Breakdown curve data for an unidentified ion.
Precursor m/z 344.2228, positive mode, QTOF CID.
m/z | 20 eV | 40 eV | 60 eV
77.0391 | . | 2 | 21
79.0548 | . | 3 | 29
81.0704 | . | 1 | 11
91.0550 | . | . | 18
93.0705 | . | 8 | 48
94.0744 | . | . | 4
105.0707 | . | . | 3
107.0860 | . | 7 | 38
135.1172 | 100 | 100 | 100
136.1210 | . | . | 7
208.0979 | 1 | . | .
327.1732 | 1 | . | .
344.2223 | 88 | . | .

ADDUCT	[M+H]+
FRAGMENTS	135.1172 C10H15+, 107.0860 C8H11+, 93.0705 C7H9+, 91.0550 C7H7+, 81.0704 C6H9+, 79.0548 C6H7+, 77.0391 C6H5+
FORMULA	C21H29NO3
SMILES	COc1ccc(CCC(=O)NC23CC4CC(CC(C4)C2)C3)cc1OC
